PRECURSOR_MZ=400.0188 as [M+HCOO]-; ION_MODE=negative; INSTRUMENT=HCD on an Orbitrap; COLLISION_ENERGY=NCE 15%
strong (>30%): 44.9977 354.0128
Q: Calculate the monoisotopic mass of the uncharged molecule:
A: 355.0208
Q: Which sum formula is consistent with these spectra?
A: C18H14BrNO2
Q: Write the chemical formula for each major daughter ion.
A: 354.0128 C18H13BrNO2-
Q: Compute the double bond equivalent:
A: 12
Q: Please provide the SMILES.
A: O=C(NCc1ccccc1)C1=Cc2cc(Br)ccc2OC=C1
